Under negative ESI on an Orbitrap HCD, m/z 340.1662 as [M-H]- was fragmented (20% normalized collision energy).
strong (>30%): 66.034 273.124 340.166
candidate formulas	C19H23N3O3 (-1.4 ppm), C13H24N7O2P (+1.7 ppm), C12H29ClN5O2P (-3.7 ppm), C19H26ClF2N (+3.8 ppm), C16H24FN3O4 (-4.7 ppm); 20 CHNOPSFCl formulas within 5 ppm
formula	C19H23N3O3
fragments	273.124 C15H17N2O3-; 66.034 C4H4N-
groups	amide, benzene ring
smiles	CNC(=O)c1cccc(NC(=O)CC2(n3cccc3)CCOCC2)c1
